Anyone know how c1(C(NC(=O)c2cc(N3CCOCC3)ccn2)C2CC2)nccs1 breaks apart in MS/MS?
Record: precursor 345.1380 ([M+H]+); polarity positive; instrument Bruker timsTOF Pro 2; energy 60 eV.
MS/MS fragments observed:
123.0142 (100) [C6H5NS+] 136.0220 (58) [C7H6NS+] 138.0377 (38) [C7H8NS+] 98.0063 (24) [C4H4NS+] 163.0873 (15) [C9H11N2O+] 105.0579 (8) [C7H7N+] 94.0657 (5) 125.0102 (5) 78.0340 (4) [C5H4N+] 111.0266 (4) 104.0499 (3) [C7H6N+] 80.0499 (3) [C5H6N+]
